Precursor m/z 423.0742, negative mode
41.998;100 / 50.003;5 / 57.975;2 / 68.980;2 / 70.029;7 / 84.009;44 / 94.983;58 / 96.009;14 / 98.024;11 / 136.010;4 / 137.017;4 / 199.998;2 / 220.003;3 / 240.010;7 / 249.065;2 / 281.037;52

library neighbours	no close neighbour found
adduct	[M-H]-
neutral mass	424.0817
formula	C18H15F3N4O3S
diagnostic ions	41.998 = cyanate
rdbe	12
smiles	O1C(=O)NCC1CNC(=O)c1cc2c(C)nn(-c3cccc(C(F)(F)F)c3)c2s1
instrument	Orbitrap ID-X
collision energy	NCE 60%
